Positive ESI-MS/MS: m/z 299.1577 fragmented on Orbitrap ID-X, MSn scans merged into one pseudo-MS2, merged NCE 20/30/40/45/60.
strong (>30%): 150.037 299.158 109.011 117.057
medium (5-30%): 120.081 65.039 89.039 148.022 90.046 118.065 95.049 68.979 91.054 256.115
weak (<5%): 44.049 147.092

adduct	[M+H]+
formula	C18H22N2S
class	Organoheterocyclic compounds > Diazinanes > Piperazines
groups	secondary amine, aniline nitrogen, benzene ring, piperazine
smiles	Cc1ccc(Sc2ccccc2N2CCNCC2)c(C)c1
name	Vortioxetine
